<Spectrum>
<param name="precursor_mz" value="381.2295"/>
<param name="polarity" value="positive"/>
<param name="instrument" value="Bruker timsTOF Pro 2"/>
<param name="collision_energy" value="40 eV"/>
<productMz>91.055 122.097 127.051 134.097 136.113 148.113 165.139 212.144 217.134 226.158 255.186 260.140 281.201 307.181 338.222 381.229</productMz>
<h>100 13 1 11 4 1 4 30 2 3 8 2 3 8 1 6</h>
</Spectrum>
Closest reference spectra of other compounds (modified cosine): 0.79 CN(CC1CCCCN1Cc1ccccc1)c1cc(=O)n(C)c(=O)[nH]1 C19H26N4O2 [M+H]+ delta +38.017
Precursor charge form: [M+H]+
Monoisotopic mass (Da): 380.2212
Which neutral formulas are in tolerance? C22H28N4O2 (+2.6 ppm), C18H33FO7 (+3.1 ppm), C14H33ClN8S (-4.0 ppm); 43 CHNOPSFCl formulas within 10 ppm
What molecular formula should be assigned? C22H28N4O2
Identify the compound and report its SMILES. Cn1c(=O)cc(N2CC34CCCCC3(CN(Cc3ccccc3)C4)C2)[nH]c1=O
